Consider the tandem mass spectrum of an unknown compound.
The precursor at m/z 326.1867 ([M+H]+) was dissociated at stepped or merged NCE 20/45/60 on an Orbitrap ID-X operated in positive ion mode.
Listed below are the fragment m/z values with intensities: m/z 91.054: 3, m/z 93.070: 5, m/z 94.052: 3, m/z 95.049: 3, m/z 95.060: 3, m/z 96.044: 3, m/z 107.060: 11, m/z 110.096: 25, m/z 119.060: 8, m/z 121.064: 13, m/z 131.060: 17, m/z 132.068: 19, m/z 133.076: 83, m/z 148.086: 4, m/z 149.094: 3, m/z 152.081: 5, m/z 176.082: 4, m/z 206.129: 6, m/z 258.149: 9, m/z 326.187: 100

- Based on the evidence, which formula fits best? C19H23N3O2
- Write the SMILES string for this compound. CC(C)c1ccc(OCC(=O)NC2CN(c3ccccn3)C2)cc1
